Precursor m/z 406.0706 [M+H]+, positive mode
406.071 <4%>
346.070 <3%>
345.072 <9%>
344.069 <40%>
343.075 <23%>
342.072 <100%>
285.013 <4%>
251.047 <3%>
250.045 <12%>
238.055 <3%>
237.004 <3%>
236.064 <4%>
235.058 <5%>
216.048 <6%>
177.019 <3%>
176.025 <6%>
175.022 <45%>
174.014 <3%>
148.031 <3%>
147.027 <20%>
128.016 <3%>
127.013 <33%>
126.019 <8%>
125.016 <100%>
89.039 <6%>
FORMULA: C20H20ClNO2S2
FRAGMENTS: 342.072 C19H17ClNOS+; 175.022 C10H7OS+; 125.016 C7H6Cl+
SMILES: CCN(Cc1cccc(Cl)c1)C(=O)c1sc2ccccc2c1CS(C)=O
INSTRUMENT: Bruker timsTOF Pro 2
COLLISION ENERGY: stepped 20/40/60 eV
CCS: 186.8
